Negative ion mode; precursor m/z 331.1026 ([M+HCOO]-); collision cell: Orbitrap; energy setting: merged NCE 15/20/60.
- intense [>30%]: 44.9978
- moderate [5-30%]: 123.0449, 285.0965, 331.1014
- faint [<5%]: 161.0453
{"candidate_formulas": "C8H19ClN4O5 (0.0 ppm), C10H10N10O (+1.7 ppm), C11H24Cl2N2S (+2.3 ppm), C13H18O7 (-3.0 ppm); 18 CHNOPSFCl formulas within 5 ppm", "formula": "C13H18O7", "neutral_losses": "CH2O2 (formic acid from the adduct) to 285.0965", "class": "Carbohydrates and carbohydrate conjugates", "smiles": "OCc1ccc(OC2OC(CO)C(O)C(O)C2O)cc1", "name": "Gastrodin", "reported_from": "Gastrodia elata, Gymnadenia conopsea, Anoectochilus formosanus, Anoectochilus koshunensis"}
